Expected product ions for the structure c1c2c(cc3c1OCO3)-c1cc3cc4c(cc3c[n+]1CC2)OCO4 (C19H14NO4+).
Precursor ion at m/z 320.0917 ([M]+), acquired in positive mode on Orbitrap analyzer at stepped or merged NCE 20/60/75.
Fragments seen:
over 30%: 320.0915. 5 to 30%: 204.0806 247.0626 261.0783 262.0861 276.0655 277.0734 290.0813 292.0970 305.0682. up to 5%: 219.0678 233.0835 234.0913 248.0703 263.0940 264.1017.
